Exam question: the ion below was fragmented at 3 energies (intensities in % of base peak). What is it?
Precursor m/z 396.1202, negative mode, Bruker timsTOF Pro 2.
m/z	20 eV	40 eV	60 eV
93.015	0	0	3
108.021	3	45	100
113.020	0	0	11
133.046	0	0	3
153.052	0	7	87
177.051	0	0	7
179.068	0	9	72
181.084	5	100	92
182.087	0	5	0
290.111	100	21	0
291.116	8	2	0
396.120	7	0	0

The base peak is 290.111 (C15H14F2N3O-) when the collision energy is low and 108.021 (C4H2N3O-) when it is high.
1. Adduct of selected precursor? [M-H]-
2. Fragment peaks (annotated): 290.111 C15H14F2N3O-; 181.084 C11H11F2-; 179.068 C11H9F2-; 153.052 C9H7F2-; 113.020 C6H3F2-; 108.021 C4H2N3O-
3. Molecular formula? C18H21F2N3O3S
4. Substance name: 1-(3,5-difluorophenyl)-N-[1-(2-methanesulfonylethyl)-1H-pyrazol-3-yl]cyclopentane-1-carboxamide
5. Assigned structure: CS(=O)(=O)CCn1ccc(NC(=O)C2(c3cc(F)cc(F)c3)CCCC2)n1
